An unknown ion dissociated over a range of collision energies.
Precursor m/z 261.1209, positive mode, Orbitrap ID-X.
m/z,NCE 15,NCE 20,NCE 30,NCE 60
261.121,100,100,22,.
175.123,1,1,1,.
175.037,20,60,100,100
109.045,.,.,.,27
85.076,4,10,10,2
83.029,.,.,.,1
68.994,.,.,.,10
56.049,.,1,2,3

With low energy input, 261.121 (C12H16F3N2O+) is the prominent product ion; with high energy input, 175.037 (C8H6F3O+) is.
Question: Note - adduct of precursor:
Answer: [M+H]+
Question: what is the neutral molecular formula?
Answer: C12H15F3N2O
Question: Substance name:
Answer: 1-[4-(trifluoromethoxy)benzyl]piperazine
Question: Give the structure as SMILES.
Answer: FC(F)(F)Oc1ccc(CN2CCNCC2)cc1
